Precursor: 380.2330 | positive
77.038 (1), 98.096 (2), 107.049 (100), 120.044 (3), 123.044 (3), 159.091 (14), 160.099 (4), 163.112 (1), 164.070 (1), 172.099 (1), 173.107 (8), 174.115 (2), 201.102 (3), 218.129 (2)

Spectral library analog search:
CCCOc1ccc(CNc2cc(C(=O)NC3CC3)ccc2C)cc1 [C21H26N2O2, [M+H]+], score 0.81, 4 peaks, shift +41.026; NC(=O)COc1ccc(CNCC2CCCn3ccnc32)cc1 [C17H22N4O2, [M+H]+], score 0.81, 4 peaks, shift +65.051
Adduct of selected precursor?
[M+H]+
Formulas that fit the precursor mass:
C23H29N3O2 (-0.7 ppm), C18H30ClN7 (+1.6 ppm), C10H28F3N9O3 (-2.6 ppm), C20H30FN3O3 (-3.7 ppm); 16 CHNOPSFCl formulas within 5 ppm
Determine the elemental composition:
C23H29N3O2
Fragment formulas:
201.102 C12H13N2O+; 173.107 C11H13N2+; 160.099 C10H12N2+; 159.091 C10H11N2+; 107.049 C7H7O+
Which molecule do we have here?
N-[(4-BUTOXYPHENYL)METHYL]-3-(2-ETHYL-1H-1,3-BENZODIAZOL-5-YL)PROPANAMIDE
SMILES:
CCCCOc1ccc(CNC(=O)CCc2ccc3nc(CC)[nH]c3c2)cc1
Instrument:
Orbitrap ID-X
Energy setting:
NCE 60%
